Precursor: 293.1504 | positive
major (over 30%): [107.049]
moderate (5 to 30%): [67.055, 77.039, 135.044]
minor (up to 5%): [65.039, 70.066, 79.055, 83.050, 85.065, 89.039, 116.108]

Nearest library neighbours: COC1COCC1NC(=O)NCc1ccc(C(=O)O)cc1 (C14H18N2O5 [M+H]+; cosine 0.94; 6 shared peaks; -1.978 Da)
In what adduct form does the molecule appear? [M+H]+
Candidate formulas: C15H20N2O4 (+2.8 ppm), C13H25O5P (-2.9 ppm), C13H17FN6O (-5.7 ppm), C9H21N6O3P (+6.3 ppm), C10H20F4N2O3 (+7.3 ppm); 24 CHNOPSFCl formulas within 10 ppm
Formula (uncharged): C15H20N2O4
Which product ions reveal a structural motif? 77.039 = phenyl
Detected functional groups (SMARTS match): carboxylic acid; urea; benzene ring
Library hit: 4-({[methyl(oxan-4-yl)carbamoyl]amino}methyl)benzoic acid
Structural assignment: CN(C(=O)NCc1ccc(C(=O)O)cc1)C1CCOCC1
Instrument: Bruker timsTOF Pro 2
Collision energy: 60 eV
CCS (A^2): 174.2
